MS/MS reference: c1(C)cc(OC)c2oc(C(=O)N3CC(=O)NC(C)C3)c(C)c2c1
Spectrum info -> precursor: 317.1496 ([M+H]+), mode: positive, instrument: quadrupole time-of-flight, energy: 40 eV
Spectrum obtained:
260.1286	8	C15H18NO3+
203.0709	100	C12H11O3+
188.0479	5
175.0761	4	C11H11O2+
147.0809	20	C10H11O+
132.0570	4	C9H8O+
117.0700	6	C9H9+
115.0545	3	C9H7+
Ion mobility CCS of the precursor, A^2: 177.4
